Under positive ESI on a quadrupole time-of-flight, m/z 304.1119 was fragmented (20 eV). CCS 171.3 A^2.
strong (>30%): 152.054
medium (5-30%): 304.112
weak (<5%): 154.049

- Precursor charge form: [M+H]+
- Molecular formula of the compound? C15H17N3O2S
- Top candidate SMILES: O=C(NC1(c2nccs2)CCCC1)c1cc(C2CC2)on1
- Title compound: 5-cyclopropyl-N-[1-(1,3-thiazol-2-yl)cyclopentyl]-1,2-oxazole-3-carboxamide
